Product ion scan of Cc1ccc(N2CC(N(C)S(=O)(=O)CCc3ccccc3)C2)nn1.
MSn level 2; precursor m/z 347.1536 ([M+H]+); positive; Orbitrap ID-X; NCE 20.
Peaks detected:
122.0711	9	C6H8N3+
135.0789	5	C7H9N3+
148.0867	3	C8H10N3+
178.1213	2	C9H14N4+
347.1531	100	C17H23N4O2S+
